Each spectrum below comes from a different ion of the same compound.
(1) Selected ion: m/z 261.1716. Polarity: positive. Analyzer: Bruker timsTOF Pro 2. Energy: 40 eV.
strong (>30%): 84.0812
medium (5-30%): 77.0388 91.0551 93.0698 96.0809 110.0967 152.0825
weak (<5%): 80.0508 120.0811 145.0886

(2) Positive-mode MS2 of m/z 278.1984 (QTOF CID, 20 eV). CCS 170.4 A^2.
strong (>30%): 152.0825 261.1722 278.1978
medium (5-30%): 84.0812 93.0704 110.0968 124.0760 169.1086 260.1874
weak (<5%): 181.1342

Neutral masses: 277.1909 from 261.1716 as [M+H-NH3]+, 277.1911 from 278.1984 as [M+H]+.
So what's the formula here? C14H23N5O. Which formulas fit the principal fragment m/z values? from the [M+H]+ precursor, 261.1722 C14H21N4O+; 152.0825 C7H10N3O+; 124.0760 C7H10NO+; 110.0968 C7H12N+; 84.0812 C5H10N+. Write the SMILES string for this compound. CCc1c(C(=O)NC2CC(N)C23CCC3)nnn1CC.
